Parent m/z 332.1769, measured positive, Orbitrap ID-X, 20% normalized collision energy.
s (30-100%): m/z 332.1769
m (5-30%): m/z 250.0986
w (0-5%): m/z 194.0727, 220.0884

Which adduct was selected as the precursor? [M+H]+. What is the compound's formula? C18H22FN3O2. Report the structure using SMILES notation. c1(OC)ccc2c(NC3CCOC4(CCCC4)C3)ncnc2c1F.
